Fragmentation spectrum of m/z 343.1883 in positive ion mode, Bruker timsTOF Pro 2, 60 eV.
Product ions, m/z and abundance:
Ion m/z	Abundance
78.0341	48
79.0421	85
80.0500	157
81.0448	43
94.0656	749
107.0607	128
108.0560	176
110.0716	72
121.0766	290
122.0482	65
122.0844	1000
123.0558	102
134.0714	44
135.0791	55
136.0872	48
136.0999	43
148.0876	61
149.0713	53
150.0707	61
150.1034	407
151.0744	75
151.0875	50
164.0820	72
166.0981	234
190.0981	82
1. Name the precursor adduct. [M+H]+
2. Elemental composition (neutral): C17H22N6O2
3. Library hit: 2-(dimethylamino)-N-[1-(1-methyl-1H-pyrazol-5-yl)-2-oxopiperidin-3-yl]pyridine-4-carboxamide
4. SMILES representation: CN(C)c1cc(C(=O)NC2CCCN(c3ccnn3C)C2=O)ccn1
